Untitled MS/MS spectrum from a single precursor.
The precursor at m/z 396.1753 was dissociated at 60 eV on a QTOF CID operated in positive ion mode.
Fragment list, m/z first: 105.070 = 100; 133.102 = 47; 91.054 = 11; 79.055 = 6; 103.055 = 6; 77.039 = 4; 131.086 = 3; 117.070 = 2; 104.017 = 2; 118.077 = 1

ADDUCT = [M+H]+
FORMULA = C22H25N3O2S
SMILES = CCc1ccc(C(C)NC(=O)CSCc2nc(-c3ccccc3C)no2)cc1
